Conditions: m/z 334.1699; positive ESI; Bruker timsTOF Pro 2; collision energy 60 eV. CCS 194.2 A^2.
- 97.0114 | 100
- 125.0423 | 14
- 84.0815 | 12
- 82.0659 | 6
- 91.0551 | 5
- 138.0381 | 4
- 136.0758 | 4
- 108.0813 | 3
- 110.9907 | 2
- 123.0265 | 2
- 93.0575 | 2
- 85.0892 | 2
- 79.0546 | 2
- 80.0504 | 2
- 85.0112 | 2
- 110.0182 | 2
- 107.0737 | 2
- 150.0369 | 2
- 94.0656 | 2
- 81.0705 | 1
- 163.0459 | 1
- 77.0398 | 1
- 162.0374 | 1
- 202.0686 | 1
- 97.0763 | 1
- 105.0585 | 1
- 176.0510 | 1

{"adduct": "[M+H]+", "formula": "C16H23N5OS", "precursor_ion": "C16H24N5OS+", "groups": "amide; secondary amine; piperidine; thiophene", "smiles": "CCC(NC(=O)c1nnn(C2CCNCC2)c1C)c1cccs1", "name": "5-methyl-1-(piperidin-4-yl)-N-[1-(thiophen-2-yl)propyl]-1H-1,2,3-triazole-4-carboxamide"}
